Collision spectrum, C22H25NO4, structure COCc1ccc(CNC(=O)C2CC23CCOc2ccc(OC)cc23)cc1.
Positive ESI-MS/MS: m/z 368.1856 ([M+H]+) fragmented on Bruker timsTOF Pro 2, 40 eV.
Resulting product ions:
91.0544/0.218 C7H7+
103.0545/0.146 C8H7+
105.0703/0.529 C8H9+
119.0493/0.102 C8H7O+
135.0807/1.000 C9H11O+
187.0759/0.099 C12H11O2+
189.0915/0.224 C12H13O2+
217.0872/0.384 C13H13O3+
